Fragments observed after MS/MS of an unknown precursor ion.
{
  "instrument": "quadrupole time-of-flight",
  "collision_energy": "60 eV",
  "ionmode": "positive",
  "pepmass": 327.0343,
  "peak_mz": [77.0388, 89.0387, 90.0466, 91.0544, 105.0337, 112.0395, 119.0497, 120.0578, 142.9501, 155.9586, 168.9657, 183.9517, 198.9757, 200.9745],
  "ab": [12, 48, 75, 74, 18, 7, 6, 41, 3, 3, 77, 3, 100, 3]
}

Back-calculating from [M+H]+, 327.0343 - 1.0073 yields a neutral mass of 326.0270 Da.
Elemental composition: C13H15BrN2O3, +1.3 ppm, RDBE 7.
Fragment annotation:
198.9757 C8H8BrO+, loss of C5H8N2O2
168.9657 C7H6Br+, loss of C6H10N2O3
120.0578 C8H8O+, loss of C5H8BrN2O2
105.0337 C7H5O+, loss of C6H11BrN2O2
91.0544 C7H7+, loss of C6H9BrN2O3; benzyl/tropylium
90.0466 C7H6+, loss of C6H10BrN2O3
89.0387 C7H5+, loss of C6H11BrN2O3
Cleavage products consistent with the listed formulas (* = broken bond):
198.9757 *Cc1cc(Br)cc(OC)c1
168.9657 *Cc1cc(*)cc(Br)c1
120.0578 *Cc1cc(*)cc(OC)c1
105.0337 *c1cc(*)cc(OC)c1
Our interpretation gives rac-(1R,2S)-N1-[(3-bromo-5-methoxyphenyl)methyl]cyclopropane-1,2-dicarboxamide (C13H15BrN2O3): COc1cc(Br)cc(CNC(=O)C2CC2C(N)=O)c1
